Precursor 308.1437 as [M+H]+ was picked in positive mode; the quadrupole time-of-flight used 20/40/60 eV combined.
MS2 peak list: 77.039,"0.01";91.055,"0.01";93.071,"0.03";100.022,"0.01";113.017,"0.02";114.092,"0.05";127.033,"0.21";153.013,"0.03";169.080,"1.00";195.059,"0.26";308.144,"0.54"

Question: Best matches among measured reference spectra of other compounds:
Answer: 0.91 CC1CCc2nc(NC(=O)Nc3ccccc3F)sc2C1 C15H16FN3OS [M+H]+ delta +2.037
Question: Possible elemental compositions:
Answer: C20H18FNO (-2.7 ppm), C14H26ClNO2S (-2.8 ppm), C15H21N3O2S (+3.2 ppm); 32 CHNOPSFCl formulas within 10 ppm
Question: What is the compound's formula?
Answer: C15H21N3O2S
Question: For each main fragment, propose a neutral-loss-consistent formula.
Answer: 195.059 C9H11N2OS+; 169.080 C8H13N2S+; 153.013 C6H5N2OS+; 127.033 C5H7N2S+; 114.092 C6H12NO+
Question: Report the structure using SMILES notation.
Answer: CC1CCc2nc(NC(=O)NC3CC4CCC3O4)sc2C1
